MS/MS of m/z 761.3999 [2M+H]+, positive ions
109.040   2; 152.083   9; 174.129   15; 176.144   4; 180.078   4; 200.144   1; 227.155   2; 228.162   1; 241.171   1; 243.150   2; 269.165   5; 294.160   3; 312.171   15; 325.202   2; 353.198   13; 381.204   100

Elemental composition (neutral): C20H24N6O2. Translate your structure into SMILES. C1CN(C(=O)c2nnn(Cc3nnc(C)o3)c2C)CCC1Cc1ccccc1. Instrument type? Bruker timsTOF Pro 2. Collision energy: stepped 20/40/60 eV. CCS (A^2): 281.8.
